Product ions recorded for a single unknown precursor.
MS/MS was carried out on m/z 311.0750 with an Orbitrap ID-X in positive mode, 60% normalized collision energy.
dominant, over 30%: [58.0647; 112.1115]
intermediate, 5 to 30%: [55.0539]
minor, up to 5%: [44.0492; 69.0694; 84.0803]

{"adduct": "[M+H]+", "formula": "C14H19BrN2O", "smiles": "O=C(CN1CCCCCC1)Nc1ccc(Br)cc1"}
